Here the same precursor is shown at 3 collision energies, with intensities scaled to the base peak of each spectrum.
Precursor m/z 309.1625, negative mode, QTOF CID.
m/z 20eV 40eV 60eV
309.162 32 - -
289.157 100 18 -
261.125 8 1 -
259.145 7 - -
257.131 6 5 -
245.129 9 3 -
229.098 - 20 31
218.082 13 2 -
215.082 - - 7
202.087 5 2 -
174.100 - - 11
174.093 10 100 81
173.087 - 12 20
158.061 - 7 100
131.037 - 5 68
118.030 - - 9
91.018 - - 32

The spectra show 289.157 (C16H21N2O3-) as the strongest signal at low energy, with 158.061 (C10H8NO-) taking its place at high energy.
{"adduct": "[M-H]-", "fragments": "289.157 C16H21N2O3-, 229.098 C13H13N2O2-, 218.082 C12H12NO3-, 174.093 C11H12NO-, 158.061 C10H8NO-, 131.037 C8H5NO-", "formula": "C16H23FN2O3", "smiles": "c1(F)cc(C(=O)N(CC)CCO)ccc1NC(=O)CC(C)C", "name": "N-ethyl-3-fluoro-N-(2-hydroxyethyl)-4-(3-methylbutanamido)benzamide"}
